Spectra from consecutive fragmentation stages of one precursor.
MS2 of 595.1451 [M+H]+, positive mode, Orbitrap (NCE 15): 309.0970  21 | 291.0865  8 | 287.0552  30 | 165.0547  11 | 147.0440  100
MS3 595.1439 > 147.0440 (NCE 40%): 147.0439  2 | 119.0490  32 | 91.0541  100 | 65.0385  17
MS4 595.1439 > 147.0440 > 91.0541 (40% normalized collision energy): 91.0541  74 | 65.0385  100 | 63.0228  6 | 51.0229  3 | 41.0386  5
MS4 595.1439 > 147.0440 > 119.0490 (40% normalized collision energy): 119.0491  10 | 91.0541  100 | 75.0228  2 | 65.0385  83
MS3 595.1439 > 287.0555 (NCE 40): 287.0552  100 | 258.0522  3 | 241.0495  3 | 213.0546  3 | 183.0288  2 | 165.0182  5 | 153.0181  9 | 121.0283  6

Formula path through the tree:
C30H27O13+ -(C21H20O11)-> C9H7O2+ -(C2O2)-> C7H7+
C30H27O13+ -(C21H20O11)-> C9H7O2+ -(CO)-> C8H7O+
C30H27O13+ -(C15H16O7)-> C15H11O6+
{"formula": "C30H26O13", "class": "Phenylpropanoids and polyketides > Flavonoids > Flavonoid glycosides", "smiles": "O=C(C=Cc1ccc(O)cc1)OCC1OC(Oc2c(-c3ccc(O)cc3)oc3cc(O)cc(O)c3c2=O)C(O)C(O)C1O", "name": "Tiliroside"}
